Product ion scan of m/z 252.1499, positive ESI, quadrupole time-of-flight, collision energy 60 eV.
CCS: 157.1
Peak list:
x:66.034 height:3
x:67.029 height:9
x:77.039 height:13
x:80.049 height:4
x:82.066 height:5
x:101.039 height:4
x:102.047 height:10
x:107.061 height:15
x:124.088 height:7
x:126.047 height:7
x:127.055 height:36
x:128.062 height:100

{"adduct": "[M+H]+", "formula": "C16H17N3", "groups": "aniline nitrogen; benzene ring; pyrimidine; alkyne", "name": "4,6-dimethyl-N-(1-phenylbut-3-yn-1-yl)pyrimidin-2-amine", "smiles": "C#CCC(Nc1nc(C)cc(C)n1)c1ccccc1"}
